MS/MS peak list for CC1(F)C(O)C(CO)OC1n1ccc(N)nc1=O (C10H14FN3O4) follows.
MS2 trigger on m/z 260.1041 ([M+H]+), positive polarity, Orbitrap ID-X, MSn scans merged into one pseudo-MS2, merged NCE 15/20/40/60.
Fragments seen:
strong (>30%): 95.0240 112.0505
medium (5-30%): 42.0339 52.0182 67.0291 68.0131 69.0447 94.0400
